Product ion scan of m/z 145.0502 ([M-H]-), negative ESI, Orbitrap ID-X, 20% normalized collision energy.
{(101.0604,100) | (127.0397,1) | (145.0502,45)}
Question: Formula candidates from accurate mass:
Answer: C6H10O4 (-3.0 ppm)
Question: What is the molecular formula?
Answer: C6H10O4
Question: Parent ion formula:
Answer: C6H9O4-
Question: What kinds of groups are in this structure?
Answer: carboxylic acid
Question: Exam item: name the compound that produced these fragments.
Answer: 2,2-DIMETHYLSUCCINIC ACID
Question: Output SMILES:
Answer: CC(C)(CC(=O)O)C(=O)O
